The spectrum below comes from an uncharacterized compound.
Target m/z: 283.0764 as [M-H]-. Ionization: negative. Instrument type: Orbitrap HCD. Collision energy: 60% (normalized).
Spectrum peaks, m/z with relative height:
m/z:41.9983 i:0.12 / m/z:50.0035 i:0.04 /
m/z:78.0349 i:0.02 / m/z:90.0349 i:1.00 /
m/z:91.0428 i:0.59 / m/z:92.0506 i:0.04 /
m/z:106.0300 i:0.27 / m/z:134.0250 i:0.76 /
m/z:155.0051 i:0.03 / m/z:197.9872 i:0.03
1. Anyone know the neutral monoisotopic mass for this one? 284.0831
2. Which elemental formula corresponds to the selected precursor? C12H15N2O4S-
3. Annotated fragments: 134.0250 C7H4NO2-; 106.0300 C6H4NO-; 92.0506 C6H6N-; 91.0428 C6H5N-; 90.0349 C6H4N-
4. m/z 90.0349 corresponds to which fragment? C6H4N-
5. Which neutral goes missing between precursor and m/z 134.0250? C5H11NO2S
6. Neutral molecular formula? C12H16N2O4S
7. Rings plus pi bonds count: 6
8. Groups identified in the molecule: carboxylic acid; aniline nitrogen; sulfonamide; benzene ring; piperidine
9. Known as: 2-[(piperidine-1-sulfonyl)amino]benzoic acid
10. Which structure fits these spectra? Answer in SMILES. O=C(O)c1ccccc1NS(=O)(=O)N1CCCCC1
